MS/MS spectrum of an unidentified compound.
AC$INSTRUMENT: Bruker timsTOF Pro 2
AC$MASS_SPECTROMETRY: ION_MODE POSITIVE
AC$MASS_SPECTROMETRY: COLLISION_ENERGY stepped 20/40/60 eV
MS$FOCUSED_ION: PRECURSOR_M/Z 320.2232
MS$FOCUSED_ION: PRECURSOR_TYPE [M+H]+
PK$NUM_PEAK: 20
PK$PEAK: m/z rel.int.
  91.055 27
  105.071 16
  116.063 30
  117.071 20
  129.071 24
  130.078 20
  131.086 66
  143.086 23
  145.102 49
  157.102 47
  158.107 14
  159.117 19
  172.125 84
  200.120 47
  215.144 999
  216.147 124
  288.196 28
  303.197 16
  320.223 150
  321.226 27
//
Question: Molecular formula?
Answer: C19H29NO3
Question: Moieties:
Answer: amide, alcohol, methoxy, benzene ring
Question: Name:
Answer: N-(2-hydroxy-3-methoxypropyl)-5,5,8,8-tetramethyl-5,6,7,8-tetrahydronaphthalene-2-carboxamide
Question: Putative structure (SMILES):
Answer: COCC(O)CNC(=O)c1ccc2c(c1)C(C)(C)CCC2(C)C
